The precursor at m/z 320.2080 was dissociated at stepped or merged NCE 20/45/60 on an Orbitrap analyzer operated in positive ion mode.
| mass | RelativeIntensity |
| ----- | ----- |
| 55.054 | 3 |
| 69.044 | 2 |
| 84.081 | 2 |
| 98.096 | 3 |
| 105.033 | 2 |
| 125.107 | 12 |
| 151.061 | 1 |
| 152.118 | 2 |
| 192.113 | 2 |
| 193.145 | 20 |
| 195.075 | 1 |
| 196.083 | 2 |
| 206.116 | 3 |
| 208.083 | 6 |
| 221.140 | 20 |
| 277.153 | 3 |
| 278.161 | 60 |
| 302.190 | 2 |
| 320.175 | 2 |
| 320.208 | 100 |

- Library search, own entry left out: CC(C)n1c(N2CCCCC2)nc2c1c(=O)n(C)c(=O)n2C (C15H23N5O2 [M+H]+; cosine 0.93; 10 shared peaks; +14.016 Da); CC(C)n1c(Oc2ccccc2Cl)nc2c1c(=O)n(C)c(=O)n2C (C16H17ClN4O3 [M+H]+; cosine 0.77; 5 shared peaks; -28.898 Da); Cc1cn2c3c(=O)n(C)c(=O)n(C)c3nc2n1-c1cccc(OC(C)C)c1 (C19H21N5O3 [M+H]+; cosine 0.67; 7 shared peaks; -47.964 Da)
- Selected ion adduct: [M+H]+
- Identify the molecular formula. C16H25N5O2
- Assigned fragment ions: 278.161 C13H20N5O2+, 208.083 C8H10N5O2+, 55.054 C4H7+
- What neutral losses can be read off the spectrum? C3H6 (propene) to 278.161
- How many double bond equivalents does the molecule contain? 7
- Predicted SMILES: CCCn1c(N2CCCCCC2)nc2c1c(=O)n(C)c(=O)n2C
